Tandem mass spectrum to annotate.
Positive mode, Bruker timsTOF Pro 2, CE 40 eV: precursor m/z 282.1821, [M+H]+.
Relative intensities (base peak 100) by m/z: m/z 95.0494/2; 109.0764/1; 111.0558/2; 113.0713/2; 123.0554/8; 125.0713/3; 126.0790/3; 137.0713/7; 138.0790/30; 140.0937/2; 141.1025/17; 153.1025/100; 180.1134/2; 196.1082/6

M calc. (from [M+H]+): 282.1821 - 1.0073 = 281.1748 Da
We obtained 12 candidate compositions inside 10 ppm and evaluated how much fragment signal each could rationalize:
C14H23N3O3 +3.1 ppm, 99%
C12H20FN7 -5.7 ppm, 2%
C8H24N7O2P +6.8 ppm, 14%
C9H21F2N7O -9.7 ppm, 28%
C14H23N3O3 explains the most fragment signal, so it is taken as the formula (+3.1 ppm, 5 rings plus double bonds).
Here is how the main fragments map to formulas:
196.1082 C9H14N3O2+, loss of C5H10O
153.1025 C8H13N2O+, loss of C6H11NO2
141.1025 C7H13N2O+, loss of C7H11NO2
138.0790 C7H10N2O+, loss of C7H14NO2
137.0713 C7H9N2O+, loss of C7H15NO2
125.0713 C6H9N2O+, loss of C8H15NO2
123.0554 C6H7N2O+, loss of C8H17NO2
Annotated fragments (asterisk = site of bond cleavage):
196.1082 *C(=O)NCc1c(CC)nn(C)c1OC
153.1025 *Cc1c(CC)nn(C)c1OC
141.1025 *c1c(CC)nn(C)c1OC
138.0790 *c1c(CC)nn(C)c1OC
Matched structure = N-[(3-ethyl-5-methoxy-1-methyl-1H-pyrazol-4-yl)methyl]-1-hydroxycyclopentane-1-carboxamide, C14H23N3O3, CCc1nn(C)c(OC)c1CNC(=O)C1(O)CCCC1
